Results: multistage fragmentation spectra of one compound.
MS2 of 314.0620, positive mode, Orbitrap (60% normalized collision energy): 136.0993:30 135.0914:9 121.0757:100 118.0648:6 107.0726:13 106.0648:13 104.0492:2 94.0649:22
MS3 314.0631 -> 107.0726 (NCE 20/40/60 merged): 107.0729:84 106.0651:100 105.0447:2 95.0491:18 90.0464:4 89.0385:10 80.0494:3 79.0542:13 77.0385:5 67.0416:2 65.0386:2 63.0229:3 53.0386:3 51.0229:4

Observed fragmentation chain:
C12H16N3O3S2+ -(C5H7N2O3S2)-> C7H9N+
Which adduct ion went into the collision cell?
[M+H]+
Elemental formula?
C12H15N3O3S2
Can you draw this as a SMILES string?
c1ccc(NS(=O)(=O)c2cc(OC)ns2)c(N(C)C)c1
